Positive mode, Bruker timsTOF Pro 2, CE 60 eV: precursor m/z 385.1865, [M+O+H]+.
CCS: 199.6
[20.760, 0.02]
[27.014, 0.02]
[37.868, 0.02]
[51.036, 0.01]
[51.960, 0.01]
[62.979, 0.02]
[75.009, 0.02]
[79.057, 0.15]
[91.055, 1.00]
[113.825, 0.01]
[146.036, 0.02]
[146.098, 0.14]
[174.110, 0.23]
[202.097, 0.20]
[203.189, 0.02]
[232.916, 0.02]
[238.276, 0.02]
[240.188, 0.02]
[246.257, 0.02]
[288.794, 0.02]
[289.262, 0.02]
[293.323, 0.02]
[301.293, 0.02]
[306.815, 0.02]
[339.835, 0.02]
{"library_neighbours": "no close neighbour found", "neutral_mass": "368.1848", "candidate_formulas": "C20H32O2S2 (-0.2 ppm), C15H25ClN8O (+0.9 ppm), C20H24N4O3 (-1.4 ppm), C11H26FN8O3P (-1.7 ppm), C15H33ClN4S2 (+2.2 ppm); 59 CHNOPSFCl formulas within 10 ppm", "formula": "C20H24N4O3", "fragments": "202.097 C11H12N3O+; 146.098 C10H12N+; 91.055 C7H7+", "diagnostic_ions": "91.055 = benzyl/tropylium", "smiles": "O=C(O)Cn1ccc(NC(=O)C2CN(Cc3ccccc3)CC23CCC3)n1"}
